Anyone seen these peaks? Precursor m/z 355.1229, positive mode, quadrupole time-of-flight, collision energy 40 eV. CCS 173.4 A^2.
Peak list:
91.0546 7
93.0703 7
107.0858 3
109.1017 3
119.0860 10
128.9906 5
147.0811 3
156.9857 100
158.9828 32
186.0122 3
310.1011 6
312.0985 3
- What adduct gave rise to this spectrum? [M+H]+
- From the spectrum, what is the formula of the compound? C17H20ClFN2O3
- Which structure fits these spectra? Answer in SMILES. NC(=O)C1CCC(C2CCN(C(=O)c3cc(F)ccc3Cl)CC2)O1
